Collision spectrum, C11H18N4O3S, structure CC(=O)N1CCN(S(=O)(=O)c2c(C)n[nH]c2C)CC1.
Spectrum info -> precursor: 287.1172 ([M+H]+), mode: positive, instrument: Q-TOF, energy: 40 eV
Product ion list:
(159.0229, 100) (C5H7N2O2S+),(97.0766, 36) (C5H9N2+),(85.0766, 19) (C4H9N2+),(87.0921, 13) (C4H11N2+),(111.0559, 9) (C5H7N2O+),(149.0384, 8) (C4H9N2O2S+),(95.0605, 6) (C5H7N2+),(86.0845, 3) (C4H10N2+),(129.1021, 2) (C6H13N2O+),(83.0608, 2) (C4H7N2+),(143.0057, 2) (C5H5NO2S+)
Collision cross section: 162.3
